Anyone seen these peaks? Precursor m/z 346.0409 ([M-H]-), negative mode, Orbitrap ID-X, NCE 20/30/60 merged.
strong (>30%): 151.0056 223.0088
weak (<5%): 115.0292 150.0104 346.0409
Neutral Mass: 347.0495
Precursor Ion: C16H13ClN3O2S-
Formula: C16H14ClN3O2S
Rdbe: 11
Groups: amide; aniline nitrogen; benzene ring; furan; thiazole; aryl chloride
Smiles: O=C(Cc1csc(Nc2cccc(Cl)c2)n1)NCc1ccco1
